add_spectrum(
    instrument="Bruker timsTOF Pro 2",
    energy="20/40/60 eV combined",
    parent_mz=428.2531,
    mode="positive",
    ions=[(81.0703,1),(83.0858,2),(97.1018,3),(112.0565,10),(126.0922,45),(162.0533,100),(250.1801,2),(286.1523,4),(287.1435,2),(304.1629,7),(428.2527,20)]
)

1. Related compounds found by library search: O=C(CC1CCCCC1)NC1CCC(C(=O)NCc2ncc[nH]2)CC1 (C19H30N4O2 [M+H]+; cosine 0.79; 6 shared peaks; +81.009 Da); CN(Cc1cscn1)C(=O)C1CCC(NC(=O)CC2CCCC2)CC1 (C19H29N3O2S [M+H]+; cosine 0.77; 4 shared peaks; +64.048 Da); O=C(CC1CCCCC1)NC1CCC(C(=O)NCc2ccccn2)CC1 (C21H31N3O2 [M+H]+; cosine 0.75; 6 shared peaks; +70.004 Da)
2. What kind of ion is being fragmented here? [M+H]+
3. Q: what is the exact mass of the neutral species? 427.2447
4. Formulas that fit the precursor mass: C19H33F4N3O3 (0.0 ppm), C22H32F3N3O2 (+2.7 ppm), C17H39ClN5O3P (-4.9 ppm); 71 CHNOPSFCl formulas within 10 ppm
5. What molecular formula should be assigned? C22H32F3N3O2
6. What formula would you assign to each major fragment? 304.1629 C14H21F3N3O+, 162.0533 C7H7F3N+, 126.0922 C7H12NO+
7. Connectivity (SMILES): Cn1ccc(C(NC(=O)C2CCC(NC(=O)CC3CCCCC3)CC2)C(F)(F)F)c1
